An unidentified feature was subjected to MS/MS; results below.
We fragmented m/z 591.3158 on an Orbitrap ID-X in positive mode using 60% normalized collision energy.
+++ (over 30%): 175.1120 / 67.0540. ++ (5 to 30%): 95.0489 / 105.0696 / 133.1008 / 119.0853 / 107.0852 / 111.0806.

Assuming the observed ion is [M+H]+, M is 591.3158 - 1.0073 = 590.3085 Da.
We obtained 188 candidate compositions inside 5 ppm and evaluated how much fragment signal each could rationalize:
C27H47ClN4O8 +0.5 ppm, 100%
C38H48Cl2O +0.5 ppm, 100%
C30H48F2O7S -0.6 ppm, 100%
C32H46O10 -1.0 ppm, 100%
Tie-break: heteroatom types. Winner C32H46O10 (-1.0 ppm, RDBE 10); runner-up C38H48Cl2O needs more element kinds.
Going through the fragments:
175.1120 C12H15O+, loss of C20H32O9
133.1008 C10H13+, loss of C22H34O10
105.0696 C8H9+, loss of C24H38O10
95.0489 C6H7O+, loss of C26H40O9
67.0540 C5H7+, loss of C27H40O10
Chemical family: Lipids and lipid-like molecules > Prenol lipids > Triterpenoids
Pretty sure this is C1(C(C)(C)C(=O)O)=CCC2C(C)(C(=O)CC3(C)C(C(C)(O)C(=O)C=CC(C)(C)OC(C)=O)C(O)CC23C)C1CC(=O)O - formula checks out as C32H46O10.
Remember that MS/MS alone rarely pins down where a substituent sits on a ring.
